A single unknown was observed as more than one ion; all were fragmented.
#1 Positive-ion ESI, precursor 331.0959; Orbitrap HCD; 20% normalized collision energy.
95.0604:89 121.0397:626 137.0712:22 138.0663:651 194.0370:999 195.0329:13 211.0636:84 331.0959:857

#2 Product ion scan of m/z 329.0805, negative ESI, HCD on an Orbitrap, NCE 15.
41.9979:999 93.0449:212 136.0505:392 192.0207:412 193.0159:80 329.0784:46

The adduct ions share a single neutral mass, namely 330.0886 from 331.0959 as [M+H]+, 330.0878 from 329.0805 as [M-H]-.
MolecularFormula: C16H15ClN4O2. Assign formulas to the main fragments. from the [M+H]+ precursor, 211.0636 C10H12ClN2O+; 194.0370 C10H9ClNO+; 138.0663 C6H8N3O+; 121.0397 C6H5N2O+; 95.0604 C5H7N2+. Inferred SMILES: O=C(Nc1cccnc1)NC1CC(=O)N(c2ccc(Cl)cc2)C1.
